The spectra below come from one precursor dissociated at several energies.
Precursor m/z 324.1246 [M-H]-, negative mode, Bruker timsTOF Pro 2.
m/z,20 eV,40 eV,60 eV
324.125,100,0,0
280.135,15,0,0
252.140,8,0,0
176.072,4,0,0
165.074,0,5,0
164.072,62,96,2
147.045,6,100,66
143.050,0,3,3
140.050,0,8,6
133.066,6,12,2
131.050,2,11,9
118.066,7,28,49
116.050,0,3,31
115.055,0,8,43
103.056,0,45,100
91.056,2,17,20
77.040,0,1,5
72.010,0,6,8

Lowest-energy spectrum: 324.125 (C19H18NO4-) on top. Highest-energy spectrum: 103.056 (C8H7-) on top.
FRAGMENTS: 280.135 C18H18NO2-; 164.072 C9H10NO2-; 147.045 C9H7O2-; 133.066 C9H9O-; 131.050 C9H7O-; 118.066 C8H8N-; 116.050 C8H6N-; 115.055 C9H7-
FORMULA: C19H19NO4
SMILES: O=C(CC1OCc2ccccc21)NC(Cc1ccccc1)C(=O)O
